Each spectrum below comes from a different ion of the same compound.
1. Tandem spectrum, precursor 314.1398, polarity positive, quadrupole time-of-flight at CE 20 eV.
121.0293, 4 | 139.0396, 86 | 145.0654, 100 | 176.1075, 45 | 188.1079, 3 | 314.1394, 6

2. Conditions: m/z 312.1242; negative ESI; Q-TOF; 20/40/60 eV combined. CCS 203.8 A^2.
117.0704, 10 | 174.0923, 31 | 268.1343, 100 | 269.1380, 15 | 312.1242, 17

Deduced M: 313.1325 from 314.1398 as [M+H]+; 313.1315 from 312.1242 as [M-H]-.
- State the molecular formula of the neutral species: C18H19NO4
- Peak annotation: from the [M-H]- precursor, 268.1343 C17H18NO2-; 174.0923 C11H12NO-; 117.0704 C9H9-
- Structure, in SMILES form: Cc1oc(CN(C)C(=O)c2ccc3c(c2)CCC3)cc1C(=O)O
- Putative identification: 5-{[1-(2,3-dihydro-1H-inden-5-yl)-N-methylformamido]methyl}-2-methylfuran-3-carboxylic acid
